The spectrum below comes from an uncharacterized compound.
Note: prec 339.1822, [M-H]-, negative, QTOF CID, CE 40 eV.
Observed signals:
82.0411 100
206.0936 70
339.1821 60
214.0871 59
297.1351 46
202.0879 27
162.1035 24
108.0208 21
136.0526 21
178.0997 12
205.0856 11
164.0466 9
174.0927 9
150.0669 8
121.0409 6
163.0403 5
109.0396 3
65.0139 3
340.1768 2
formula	C19H24N4O2
smiles	Cc1ccc(CN2CC(C(=O)Nc3ccnn3C(C)C)CC2=O)cc1
